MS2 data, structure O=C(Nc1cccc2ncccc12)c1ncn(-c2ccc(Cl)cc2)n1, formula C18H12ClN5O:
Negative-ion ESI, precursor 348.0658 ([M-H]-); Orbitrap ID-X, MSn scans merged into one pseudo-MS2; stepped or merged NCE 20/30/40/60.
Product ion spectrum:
41.0143 = 3 | 65.0144 = 4 | 66.0097 = 2 [C2N3-] | 68.0253 = 4 [C2H2N3-] | 115.0302 = 6 | 126.0115 = 10 | 151.0067 = 33 | 178.0174 = 100 [C8H5ClN3-] | 348.0647 = 8 [C18H11ClN5O-]
